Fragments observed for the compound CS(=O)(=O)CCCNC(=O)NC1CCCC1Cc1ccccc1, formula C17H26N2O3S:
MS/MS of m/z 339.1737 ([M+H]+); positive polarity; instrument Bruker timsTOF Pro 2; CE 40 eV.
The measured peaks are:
# over 30%
121.0322
# 5 to 30%
91.0544 123.0282 138.0588
CCS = 176.0
